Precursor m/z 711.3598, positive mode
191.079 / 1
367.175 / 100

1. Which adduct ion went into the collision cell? [2M+Na]+
2. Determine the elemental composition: C18H24N4O3
3. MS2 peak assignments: 367.175 C18H24N4NaO3+
4. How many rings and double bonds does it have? 9
5. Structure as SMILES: CCCn1c(=O)n(CCC(=O)N2CCNC(=O)CC2)c2ccccc21
6. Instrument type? Bruker timsTOF Pro 2
7. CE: 60 eV
8. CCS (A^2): 265.2
